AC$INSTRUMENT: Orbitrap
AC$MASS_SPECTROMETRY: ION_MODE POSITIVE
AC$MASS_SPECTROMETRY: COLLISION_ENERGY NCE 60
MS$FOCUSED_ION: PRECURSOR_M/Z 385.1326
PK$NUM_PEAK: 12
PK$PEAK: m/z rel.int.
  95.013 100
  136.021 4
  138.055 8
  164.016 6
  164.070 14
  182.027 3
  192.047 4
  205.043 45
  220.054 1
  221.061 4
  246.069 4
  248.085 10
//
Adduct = [M+H]+
Formula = C19H20N4O3S
Smiles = Cn1c(N2CCN(C(=O)c3ccco3)CC2)nc2sc3c(c2c1=O)CCC3
